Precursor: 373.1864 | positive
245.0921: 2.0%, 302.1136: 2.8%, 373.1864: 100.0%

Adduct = [M+H]+
Formula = C19H24N4O4
Rdbe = 10
Groups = amide; pyrrolidine; pyrimidine
Smiles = O=C(c1cc(=O)[nH]c(C2CC2)n1)N1CC2COCC2(C(=O)N2CCCC2)C1
Instrument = Orbitrap ID-X
Collision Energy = NCE 20%
